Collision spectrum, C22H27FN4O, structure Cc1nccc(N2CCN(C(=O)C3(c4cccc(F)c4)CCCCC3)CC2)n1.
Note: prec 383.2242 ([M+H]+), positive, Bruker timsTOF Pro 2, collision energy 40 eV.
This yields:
faint (0-5%):
135.080	98.061	110.072	207.125	135.061	81.071	122.073
moderate (5-30%):
136.087	179.129	123.080	177.110	109.045	274.161	151.111	137.095	150.103
intense (30-100%):
383.225	178.122
CCS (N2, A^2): 187.8
